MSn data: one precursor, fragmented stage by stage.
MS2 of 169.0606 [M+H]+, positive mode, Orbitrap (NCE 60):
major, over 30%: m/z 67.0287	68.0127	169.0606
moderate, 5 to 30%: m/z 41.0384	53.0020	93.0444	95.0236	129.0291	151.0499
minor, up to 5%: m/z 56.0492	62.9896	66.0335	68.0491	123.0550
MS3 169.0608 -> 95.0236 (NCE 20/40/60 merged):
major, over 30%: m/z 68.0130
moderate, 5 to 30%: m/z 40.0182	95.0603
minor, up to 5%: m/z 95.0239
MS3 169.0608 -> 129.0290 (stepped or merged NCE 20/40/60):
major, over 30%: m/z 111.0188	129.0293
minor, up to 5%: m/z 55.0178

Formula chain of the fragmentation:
C7H9N2O3+ -(C3H6O2)-> C4H3N2O+
C7H9N2O3+ -(C3H4)-> C4H5N2O3+
1. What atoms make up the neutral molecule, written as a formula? C7H8N2O3
2. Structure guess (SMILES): O=C(O)c1cc2n(n1)CCCO2
